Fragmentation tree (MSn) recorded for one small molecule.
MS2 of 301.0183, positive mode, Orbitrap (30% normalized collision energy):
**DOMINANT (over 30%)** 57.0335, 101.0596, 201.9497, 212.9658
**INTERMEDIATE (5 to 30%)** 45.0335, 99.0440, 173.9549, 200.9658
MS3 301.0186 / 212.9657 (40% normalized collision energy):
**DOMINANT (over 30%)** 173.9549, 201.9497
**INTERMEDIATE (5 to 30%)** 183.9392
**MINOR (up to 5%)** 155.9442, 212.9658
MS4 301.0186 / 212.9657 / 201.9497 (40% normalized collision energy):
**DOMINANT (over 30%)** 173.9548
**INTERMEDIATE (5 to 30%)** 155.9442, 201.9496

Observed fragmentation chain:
C11H14BrN2O3+, minus C4H8O2 gives C7H6BrN2O+
Give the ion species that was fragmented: [M+H]+
Elemental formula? C11H13BrN2O3
Translate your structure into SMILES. n1cccc(Br)c1C(=O)NCC1COCCO1
